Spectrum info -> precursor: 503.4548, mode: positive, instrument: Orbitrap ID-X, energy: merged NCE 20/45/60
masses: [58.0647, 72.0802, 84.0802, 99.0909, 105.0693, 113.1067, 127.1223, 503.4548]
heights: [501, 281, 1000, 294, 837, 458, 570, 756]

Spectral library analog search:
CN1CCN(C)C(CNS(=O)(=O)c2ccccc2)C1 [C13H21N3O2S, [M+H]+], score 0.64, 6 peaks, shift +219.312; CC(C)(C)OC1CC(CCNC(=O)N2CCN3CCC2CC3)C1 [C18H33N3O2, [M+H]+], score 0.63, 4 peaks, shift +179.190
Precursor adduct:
[M+H]+
Possible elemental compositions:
C28H54N8 (+0.8 ppm), C25H55FN8O (-1.5 ppm), C27H58N4O4 (+3.4 ppm); 6 CHNOPSFCl formulas within 5 ppm
Elemental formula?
C28H54N8
Which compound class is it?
Benzene and substituted derivatives / Phenylmethylamines
Structure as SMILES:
c1cc(CN2CCCNCCNCCCNCC2)ccc1CN1CCCNCCNCCCNCC1
Substance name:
Plerixafor
